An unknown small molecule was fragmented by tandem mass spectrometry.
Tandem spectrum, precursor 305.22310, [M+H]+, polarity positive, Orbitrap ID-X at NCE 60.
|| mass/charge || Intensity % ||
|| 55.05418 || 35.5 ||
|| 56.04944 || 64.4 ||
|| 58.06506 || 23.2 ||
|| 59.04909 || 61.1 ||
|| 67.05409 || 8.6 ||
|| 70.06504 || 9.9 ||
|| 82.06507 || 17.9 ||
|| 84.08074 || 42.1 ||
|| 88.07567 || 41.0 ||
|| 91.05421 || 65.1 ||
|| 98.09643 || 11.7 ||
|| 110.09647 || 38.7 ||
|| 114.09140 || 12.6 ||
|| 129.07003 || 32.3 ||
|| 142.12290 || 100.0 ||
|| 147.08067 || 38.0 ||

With [M+H]+ as the ion type, we get M = 305.22310 - 1.0073 = 304.2158.
Searched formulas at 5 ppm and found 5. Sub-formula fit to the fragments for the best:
C11H28N8S +0.2 ppm, 42%
C15H29FN2O3 -1.3 ppm, 78%
C18H28N2O2 +2.5 ppm, 100%
C16H33O3P -3.0 ppm, 17%
Top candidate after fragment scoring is C18H28N2O2 at +2.5 ppm with RDBE 6.
Explaining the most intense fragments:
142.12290 C8H16NO+, loss of C10H13NO
91.05421 C7H7+, loss of C11H22N2O2; benzyl/tropylium
84.08074 C5H10N+, loss of C13H19NO2; tetrahydropyridinium (piperidine type)
59.04909 C3H7O+, loss of C15H22N2O
56.04944 C3H6N+, loss of C15H23NO2
Cleavage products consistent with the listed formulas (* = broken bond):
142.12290 *C1CCN(CCOC)CC1
91.05421 *Cc1ccccc1
84.08074 *C1CCN(*)CC1
59.04909 *CCOC
Answer: C18H28N2O2, COCCN1CCC(NC(=O)CCCc2ccccc2)CC1
